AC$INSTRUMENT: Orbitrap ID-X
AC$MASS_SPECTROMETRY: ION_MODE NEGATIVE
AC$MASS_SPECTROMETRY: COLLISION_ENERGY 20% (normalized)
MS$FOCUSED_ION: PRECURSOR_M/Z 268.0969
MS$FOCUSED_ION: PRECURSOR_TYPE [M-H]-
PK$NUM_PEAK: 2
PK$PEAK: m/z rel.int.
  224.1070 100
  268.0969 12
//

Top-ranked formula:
C16H15NO3
Exercise: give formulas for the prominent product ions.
224.1070 C15H14NO-
Characteristic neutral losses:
CO2 (carbon dioxide) to 224.1070
Q: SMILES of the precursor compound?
CC(NC(=O)c1ccccc1C(=O)O)c1ccccc1
